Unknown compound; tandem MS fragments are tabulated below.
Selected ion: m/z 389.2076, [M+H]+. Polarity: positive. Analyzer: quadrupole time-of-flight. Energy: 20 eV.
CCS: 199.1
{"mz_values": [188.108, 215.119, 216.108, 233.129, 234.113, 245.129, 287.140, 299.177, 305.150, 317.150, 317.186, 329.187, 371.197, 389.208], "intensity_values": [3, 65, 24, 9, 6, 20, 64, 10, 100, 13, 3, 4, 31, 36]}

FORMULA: C21H28N2O5
SMILES: c1(C)cc(N2CCC(C(=O)N(CCC(=O)O)C3CCOCC3)C2=O)ccc1C
